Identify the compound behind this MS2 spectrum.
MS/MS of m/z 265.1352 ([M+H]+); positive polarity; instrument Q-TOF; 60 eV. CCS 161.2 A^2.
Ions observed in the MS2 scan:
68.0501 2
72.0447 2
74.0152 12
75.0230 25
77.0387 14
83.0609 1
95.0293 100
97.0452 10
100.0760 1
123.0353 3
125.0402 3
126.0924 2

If [M+H]+ is correct, the neutral compound is 265.1352 - 1.0073 = 264.1279 Da.
The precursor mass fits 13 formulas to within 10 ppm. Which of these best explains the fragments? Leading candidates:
C14H17FN2O2 +2.0 ppm, 100%
C14H20N2OS -6.5 ppm, 91%
C7H14F2N8O +7.8 ppm, 84%
m/z 97.0452 fits C14H17FN2O2 (as C6H6F+) and rules out C14H20N2OS.
Highest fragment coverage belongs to C14H17FN2O2, which deviates by +2.0 ppm and has RDBE 7.
Working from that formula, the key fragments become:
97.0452 C6H6F+, loss of C8H12N2O2
95.0293 C6H4F+, loss of C8H14N2O2
77.0387 C6H5+, loss of C8H13FN2O2; phenyl
75.0230 C6H3+, loss of C8H15FN2O2
74.0152 C6H2+, loss of C8H16FN2O2
Structural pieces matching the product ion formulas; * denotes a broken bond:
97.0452 *c1ccc(F)cc1
95.0293 *c1ccc(F)cc1
77.0387 *c1ccc(*)cc1
75.0230 *c1ccc(*)cc1
Solution: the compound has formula C14H17FN2O2 and SMILES CCN(CC(C)C#N)C(=O)COc1ccc(F)cc1.
